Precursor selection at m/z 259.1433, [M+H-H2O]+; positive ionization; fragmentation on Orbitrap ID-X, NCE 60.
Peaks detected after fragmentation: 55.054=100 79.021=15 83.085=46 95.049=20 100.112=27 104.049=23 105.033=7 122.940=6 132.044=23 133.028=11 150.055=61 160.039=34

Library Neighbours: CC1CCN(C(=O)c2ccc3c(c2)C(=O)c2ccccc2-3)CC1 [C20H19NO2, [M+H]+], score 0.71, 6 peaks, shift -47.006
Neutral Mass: 276.1474
Candidate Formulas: C10H21ClN6O (+0.2 ppm), C9H21N6O2P (+0.8 ppm), C8H17FN8O2 (+2.7 ppm), C15H20N2O3 (-2.9 ppm); 7 CHNOPSFCl formulas within 5 ppm
Formula: C15H20N2O3
Smiles: CC(C)(O)C(C)(C)NC(=O)Cc1noc2ccccc12
